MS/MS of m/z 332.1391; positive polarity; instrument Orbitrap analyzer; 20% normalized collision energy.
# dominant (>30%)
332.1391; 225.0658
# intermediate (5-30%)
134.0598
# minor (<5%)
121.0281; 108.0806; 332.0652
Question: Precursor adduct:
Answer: [M+H]+
Question: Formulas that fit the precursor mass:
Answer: C20H17N3O2 (-0.8 ppm), C11H23ClFN3O5 (+2.4 ppm), C14H28Cl2FNS (+4.4 ppm); 28 CHNOPSFCl formulas within 5 ppm
Question: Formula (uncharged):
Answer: C20H17N3O2
Question: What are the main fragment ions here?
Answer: 225.0658 C13H9N2O2+, 134.0598 C8H8NO+
Question: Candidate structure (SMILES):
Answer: CN(C(=O)c1ccc(NC(=O)c2ccncc2)cc1)c1ccccc1
